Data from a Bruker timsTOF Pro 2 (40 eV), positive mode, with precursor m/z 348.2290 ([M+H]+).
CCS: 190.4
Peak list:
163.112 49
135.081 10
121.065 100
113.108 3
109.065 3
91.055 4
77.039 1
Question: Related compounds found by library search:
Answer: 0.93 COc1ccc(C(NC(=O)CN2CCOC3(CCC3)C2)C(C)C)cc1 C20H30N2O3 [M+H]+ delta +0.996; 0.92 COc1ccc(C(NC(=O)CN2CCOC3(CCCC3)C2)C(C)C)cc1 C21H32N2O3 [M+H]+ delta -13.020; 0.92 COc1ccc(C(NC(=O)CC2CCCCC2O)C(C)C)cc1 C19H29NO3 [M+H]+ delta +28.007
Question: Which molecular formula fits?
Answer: C19H29N3O3
Question: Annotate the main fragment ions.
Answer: 163.112 C11H15O+; 121.065 C8H9O+; 91.055 C7H7+
Question: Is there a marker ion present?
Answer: 91.055 = benzyl/tropylium
Question: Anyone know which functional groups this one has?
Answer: amide; lactam; methoxy; tertiary amine; benzene ring; piperazine
Question: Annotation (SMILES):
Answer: CCC1C(=O)NCCN1CC(=O)NC(c1ccc(OC)cc1)C(C)C
